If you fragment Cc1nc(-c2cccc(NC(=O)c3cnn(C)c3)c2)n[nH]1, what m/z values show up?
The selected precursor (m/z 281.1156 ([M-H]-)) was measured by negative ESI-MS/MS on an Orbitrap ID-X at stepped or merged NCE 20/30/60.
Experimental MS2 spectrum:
msms = {
    281.1159: (100, "C14H13N6O-"),
    199.0625: (74, "C10H7N4O-"),
    173.0831: (25, "C9H9N4-"),
    156.0561: (4, "C9H6N3-"),
    81.0455: (15, "C4H5N2-"),
    41.9980: (4, "CNO-")
}
